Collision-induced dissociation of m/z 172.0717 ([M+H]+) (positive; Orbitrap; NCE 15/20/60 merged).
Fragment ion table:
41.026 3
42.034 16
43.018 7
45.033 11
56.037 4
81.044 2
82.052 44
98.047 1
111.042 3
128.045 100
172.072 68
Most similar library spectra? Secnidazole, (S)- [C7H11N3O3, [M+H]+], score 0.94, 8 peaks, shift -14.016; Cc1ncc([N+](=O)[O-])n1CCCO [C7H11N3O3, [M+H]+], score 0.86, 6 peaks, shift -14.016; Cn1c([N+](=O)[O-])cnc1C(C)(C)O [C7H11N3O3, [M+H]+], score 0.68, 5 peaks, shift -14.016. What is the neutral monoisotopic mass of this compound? 171.0644. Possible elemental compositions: C6H9N3O3 (+0.2 ppm), C4H11F2N3S (+1.5 ppm). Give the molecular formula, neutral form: C6H9N3O3. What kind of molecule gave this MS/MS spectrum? Organoheterocyclic compounds > Azoles > Imidazoles. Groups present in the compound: alcohol, nitro, imidazole. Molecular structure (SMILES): Cc1ncc([N+](=O)[O-])n1CCO. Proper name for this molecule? metronidazole.
